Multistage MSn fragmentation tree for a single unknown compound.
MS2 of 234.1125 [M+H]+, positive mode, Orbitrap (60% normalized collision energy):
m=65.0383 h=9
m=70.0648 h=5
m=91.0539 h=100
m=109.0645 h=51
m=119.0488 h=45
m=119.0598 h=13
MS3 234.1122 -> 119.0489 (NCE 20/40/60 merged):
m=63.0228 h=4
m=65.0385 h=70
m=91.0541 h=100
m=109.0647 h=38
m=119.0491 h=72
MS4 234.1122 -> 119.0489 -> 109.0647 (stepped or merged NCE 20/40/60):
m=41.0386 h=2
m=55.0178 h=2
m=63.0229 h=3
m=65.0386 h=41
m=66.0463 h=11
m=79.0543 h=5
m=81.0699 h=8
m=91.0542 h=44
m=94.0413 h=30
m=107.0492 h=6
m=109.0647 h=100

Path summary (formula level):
C13H16NO3+ -(C5H9NO2)-> C8H7O+
{"formula": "C13H15NO3", "smiles": "C1CCC1(NC(=O)c1cccc(C)c1)C(=O)O"}
